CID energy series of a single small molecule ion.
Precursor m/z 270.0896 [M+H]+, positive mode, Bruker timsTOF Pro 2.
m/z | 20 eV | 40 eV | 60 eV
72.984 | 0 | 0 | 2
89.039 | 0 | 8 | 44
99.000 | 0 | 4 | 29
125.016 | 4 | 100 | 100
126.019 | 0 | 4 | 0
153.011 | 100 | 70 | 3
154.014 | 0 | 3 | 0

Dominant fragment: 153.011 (C8H6ClO+) at low energy, 125.016 (C7H6Cl+) at high energy.
{"fragments": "153.011 C8H6ClO+, 125.016 C7H6Cl+, 89.039 C7H5+", "formula": "C13H16ClNO3", "smiles": "CCC(C(=O)O)N(C)C(=O)c1cccc(Cl)c1C"}
